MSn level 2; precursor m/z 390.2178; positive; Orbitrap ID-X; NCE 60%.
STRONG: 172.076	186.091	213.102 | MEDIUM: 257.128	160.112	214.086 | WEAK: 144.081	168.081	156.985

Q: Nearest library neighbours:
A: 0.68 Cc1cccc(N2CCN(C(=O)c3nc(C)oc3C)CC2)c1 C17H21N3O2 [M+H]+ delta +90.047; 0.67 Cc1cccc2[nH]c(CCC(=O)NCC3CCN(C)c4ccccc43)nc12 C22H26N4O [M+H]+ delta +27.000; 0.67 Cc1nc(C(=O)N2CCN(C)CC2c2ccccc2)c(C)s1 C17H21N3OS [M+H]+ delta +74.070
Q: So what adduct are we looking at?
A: [M+H]+
Q: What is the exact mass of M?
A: 389.2103
Q: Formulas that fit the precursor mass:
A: C24H27N3O2 (+0.5 ppm), C16H28F5N3O2 (+0.9 ppm), C17H27N9S (-1.3 ppm); 33 CHNOPSFCl formulas within 5 ppm
Q: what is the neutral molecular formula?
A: C24H27N3O2
Q: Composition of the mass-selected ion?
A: C24H28N3O2+
Q: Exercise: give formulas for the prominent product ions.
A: 213.102 C13H13N2O+, 186.091 C12H12NO+, 172.076 C11H10NO+
Q: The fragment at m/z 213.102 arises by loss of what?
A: C11H15NO
Q: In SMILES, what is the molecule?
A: Cc1ccc2cc(CCC(=O)NCCN3CCc4ccccc4C3)c(=O)[nH]c2c1
Q: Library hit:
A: 3-(2-HYDROXY-7-METHYLQUINOLIN-3-YL)-N-[2-(1,2,3,4-TETRAHYDROISOQUINOLIN-2-YL)ETHYL]PROPANAMIDE
